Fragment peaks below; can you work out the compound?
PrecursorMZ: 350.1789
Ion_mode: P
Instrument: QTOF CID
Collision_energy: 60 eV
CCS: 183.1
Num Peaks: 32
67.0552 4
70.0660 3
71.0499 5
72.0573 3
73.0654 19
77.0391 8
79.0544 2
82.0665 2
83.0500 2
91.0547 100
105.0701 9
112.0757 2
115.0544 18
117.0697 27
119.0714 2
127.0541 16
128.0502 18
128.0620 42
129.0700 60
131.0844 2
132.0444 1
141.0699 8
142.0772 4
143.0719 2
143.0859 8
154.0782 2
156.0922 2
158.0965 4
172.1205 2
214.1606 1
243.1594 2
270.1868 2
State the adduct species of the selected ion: [M+H]+
Q: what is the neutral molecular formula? C19H27NO3S
Please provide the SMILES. CC(C)(CS(C)(=O)=O)C(=O)N1CC(c2ccccc2)C2(CCC2)C1
